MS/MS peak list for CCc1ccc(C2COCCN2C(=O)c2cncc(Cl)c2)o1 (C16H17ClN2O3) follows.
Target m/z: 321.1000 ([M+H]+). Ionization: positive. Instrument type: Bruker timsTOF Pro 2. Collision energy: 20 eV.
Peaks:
139.9906 ... 0.05
180.1024 ... 0.10
183.0323 ... 0.07
225.0429 ... 0.04
236.0482 ... 1.00
321.1006 ... 0.19
CCS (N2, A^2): 175.8
